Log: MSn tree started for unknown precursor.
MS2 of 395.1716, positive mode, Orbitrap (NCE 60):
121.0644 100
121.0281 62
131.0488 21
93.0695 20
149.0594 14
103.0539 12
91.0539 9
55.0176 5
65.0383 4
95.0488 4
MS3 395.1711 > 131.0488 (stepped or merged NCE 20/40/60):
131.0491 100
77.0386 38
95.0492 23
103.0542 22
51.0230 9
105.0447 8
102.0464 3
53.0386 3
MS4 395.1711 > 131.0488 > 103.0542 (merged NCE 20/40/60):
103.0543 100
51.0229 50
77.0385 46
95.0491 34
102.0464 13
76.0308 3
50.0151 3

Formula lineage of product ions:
C21H23N4O4+ -(C12H16N4O3)-> C9H7O+ -(CO)-> C8H7+
Ionized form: [M+H]+
Elemental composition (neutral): C21H22N4O4
Resolved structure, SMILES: c1(C(=O)N2CCC(n3c(=O)[nH]c4ncccc4c3=O)CC2)ccccc1OCC
